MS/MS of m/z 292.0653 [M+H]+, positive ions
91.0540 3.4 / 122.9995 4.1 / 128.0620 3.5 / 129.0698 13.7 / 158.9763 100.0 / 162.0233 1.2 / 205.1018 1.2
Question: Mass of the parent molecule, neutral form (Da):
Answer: 291.0582
Question: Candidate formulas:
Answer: C16H15Cl2N (-0.5 ppm), C14H11ClFN3O (+1.9 ppm), C10H13NO9 (-3.5 ppm); 23 CHNOPSFCl formulas within 5 ppm
Question: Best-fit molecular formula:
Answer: C16H15Cl2N
Question: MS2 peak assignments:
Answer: 158.9763 C7H5Cl2+, 129.0698 C10H9+, 122.9995 C7H4Cl+
Question: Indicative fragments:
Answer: 91.0540 = benzyl/tropylium
Question: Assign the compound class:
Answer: Benzenoids / Tetralins
Question: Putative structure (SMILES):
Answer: NC1CCC(c2ccc(Cl)c(Cl)c2)c2ccccc21
Question: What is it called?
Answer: Dasotraline
Question: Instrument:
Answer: Orbitrap ID-X
Question: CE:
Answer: NCE 60%
